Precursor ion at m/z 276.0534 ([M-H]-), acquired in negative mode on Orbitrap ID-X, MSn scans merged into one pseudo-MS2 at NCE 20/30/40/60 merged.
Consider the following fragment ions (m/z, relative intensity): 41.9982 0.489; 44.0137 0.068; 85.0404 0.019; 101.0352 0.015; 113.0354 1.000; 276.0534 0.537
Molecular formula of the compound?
C13H12ClN3O2
Chemical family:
Azolidines / Imidazolidines
Proposed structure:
N1C(=O)N(C)C(=O)C1Cc1c[nH]c2c(Cl)cccc12
Name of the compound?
Necrostatin 2
